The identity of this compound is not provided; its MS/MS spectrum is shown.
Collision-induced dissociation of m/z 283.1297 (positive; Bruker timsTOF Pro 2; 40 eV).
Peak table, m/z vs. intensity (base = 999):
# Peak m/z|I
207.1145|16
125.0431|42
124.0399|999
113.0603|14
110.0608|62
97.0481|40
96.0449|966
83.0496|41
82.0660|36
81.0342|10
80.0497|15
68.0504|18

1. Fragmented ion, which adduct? [M+H]+
2. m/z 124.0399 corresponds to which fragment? C6H6NO2+
3. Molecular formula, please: C13H18N2O5
4. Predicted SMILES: CCc1ncoc1C(=O)N1CCC(COC)(C(=O)O)C1
